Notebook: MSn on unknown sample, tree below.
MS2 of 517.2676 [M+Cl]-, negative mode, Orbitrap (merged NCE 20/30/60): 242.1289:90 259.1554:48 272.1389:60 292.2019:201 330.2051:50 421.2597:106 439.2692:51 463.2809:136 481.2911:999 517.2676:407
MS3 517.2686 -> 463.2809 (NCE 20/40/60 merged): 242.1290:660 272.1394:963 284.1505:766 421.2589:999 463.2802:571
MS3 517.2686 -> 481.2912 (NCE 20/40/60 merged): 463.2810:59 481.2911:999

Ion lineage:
C26H38ClN6O3- -(ClH3O)-> C26H35N6O2-
C26H38ClN6O3- -(ClH)-> C26H37N6O3-
Question: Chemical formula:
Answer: C26H38N6O3
Question: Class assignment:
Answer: Amino acids, peptides, and analogues
Question: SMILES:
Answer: NC(=O)C(Cc1ccccc1)NC(=O)C(CCCN=C(N)N)NC(=O)C12CC3CC(CC(C3)C1)C2
